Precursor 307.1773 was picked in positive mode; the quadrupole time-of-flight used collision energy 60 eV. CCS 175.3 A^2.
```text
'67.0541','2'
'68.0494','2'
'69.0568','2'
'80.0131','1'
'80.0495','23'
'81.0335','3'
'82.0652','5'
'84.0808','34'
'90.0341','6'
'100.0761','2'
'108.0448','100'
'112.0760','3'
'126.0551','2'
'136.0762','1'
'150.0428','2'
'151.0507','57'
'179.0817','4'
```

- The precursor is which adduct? [M+H]+
- Exact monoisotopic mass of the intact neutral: 306.1692
- Formula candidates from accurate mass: C15H22N4O3 (+2.7 ppm), C14H27ClN2O3 (-3.3 ppm), C15H30O2S2 (+4.3 ppm), C9H23N8O2P (+6.1 ppm); 16 CHNOPSFCl formulas within 10 ppm
- Proposed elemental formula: C15H22N4O3
- What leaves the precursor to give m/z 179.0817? C6H12N2O
- Translate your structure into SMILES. CCOc1ccc(NC(=O)N2CCC(C)(C(N)=O)C2)nc1C
